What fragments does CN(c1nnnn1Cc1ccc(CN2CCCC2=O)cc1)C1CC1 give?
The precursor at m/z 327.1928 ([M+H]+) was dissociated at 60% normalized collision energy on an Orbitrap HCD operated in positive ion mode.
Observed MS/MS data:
68.0494 | 15
69.0335 | 61
79.0542 | 10
91.0542 | 33
103.0542 | 56
105.0699 | 100
117.0574 | 10
117.0699 | 16
118.0652 | 12
119.0493 | 15
120.0809 | 37
128.0621 | 14
131.0856 | 10
132.0809 | 40
143.0857 | 13
145.1014 | 11
146.0966 | 13
160.1122 | 37
170.0967 | 11
188.1073 | 64
